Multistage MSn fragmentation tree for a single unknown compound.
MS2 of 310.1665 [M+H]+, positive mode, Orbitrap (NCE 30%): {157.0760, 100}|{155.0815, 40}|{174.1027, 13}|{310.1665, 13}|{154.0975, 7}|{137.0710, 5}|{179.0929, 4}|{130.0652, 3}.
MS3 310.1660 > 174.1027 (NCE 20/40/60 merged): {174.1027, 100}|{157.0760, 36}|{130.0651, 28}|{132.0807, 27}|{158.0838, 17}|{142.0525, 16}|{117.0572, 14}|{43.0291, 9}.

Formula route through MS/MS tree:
C17H20N5O+ -(C7H8N2O)-> C10H12N3+
Predicted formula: C17H19N5O. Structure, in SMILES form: Cc1[nH]c2ccccc2c1C=NNC(=O)c1cc(C(C)C)[nH]n1.
